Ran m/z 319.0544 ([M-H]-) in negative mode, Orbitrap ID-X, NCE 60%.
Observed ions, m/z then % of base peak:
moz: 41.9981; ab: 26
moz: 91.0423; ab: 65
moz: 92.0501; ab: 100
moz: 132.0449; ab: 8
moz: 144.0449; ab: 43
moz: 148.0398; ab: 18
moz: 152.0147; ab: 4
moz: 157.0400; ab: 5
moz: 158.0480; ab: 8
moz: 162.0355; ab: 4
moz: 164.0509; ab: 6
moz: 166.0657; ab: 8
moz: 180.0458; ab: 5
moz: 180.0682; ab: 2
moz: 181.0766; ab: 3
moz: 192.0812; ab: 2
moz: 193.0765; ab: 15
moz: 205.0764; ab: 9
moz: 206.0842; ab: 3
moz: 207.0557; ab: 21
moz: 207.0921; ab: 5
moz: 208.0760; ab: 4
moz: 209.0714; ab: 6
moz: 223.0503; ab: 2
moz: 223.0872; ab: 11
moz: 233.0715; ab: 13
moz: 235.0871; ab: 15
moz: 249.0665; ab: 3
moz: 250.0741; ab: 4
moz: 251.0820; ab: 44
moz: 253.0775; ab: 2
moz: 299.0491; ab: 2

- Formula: C15H13FN2O3S
- What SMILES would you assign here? O=C1CCc2cc(S(=O)(=O)Nc3ccccc3)c(F)cc2N1
